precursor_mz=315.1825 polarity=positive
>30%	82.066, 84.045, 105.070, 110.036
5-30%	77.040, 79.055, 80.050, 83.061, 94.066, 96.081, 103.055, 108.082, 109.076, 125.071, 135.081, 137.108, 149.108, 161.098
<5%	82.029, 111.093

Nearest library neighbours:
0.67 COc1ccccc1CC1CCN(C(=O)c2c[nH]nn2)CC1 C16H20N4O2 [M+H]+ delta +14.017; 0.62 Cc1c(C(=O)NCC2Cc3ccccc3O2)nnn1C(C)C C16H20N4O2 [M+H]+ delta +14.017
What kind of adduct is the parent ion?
[M+H]+
Molecular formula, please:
C17H22N4O2
Looking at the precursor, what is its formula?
C17H23N4O2+
SMILES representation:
c1(OC2CCN(C(=O)c3cn(C)nn3)CC2)c(C)cccc1C
MS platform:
Bruker timsTOF Pro 2
CE:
40 eV
CCS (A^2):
176.9
